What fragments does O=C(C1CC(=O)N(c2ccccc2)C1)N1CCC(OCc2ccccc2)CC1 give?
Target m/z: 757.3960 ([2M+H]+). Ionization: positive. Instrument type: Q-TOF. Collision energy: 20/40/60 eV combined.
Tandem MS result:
- 30-100%: 379.2025,196.1130
- 5-30%: 274.1445,184.0976,91.0545
- 0-5%: 106.0654
